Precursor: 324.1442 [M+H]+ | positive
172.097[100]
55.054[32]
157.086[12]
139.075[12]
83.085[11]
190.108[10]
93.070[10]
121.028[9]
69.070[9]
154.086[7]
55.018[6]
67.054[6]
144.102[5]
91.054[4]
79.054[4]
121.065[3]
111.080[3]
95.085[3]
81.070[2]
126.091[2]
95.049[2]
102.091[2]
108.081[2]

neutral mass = 323.1369
formula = C16H21NO6
fragments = 172.097 C8H14NO3+; 157.086 C8H13O3+; 55.054 C4H7+
groups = ester; amide; methoxy; benzene ring
name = Remetinostat
smiles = COC(=O)c1ccc(OC(=O)CCCCCCC(=O)NO)cc1
instrument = Orbitrap ID-X
collision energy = stepped or merged NCE 15/20/60
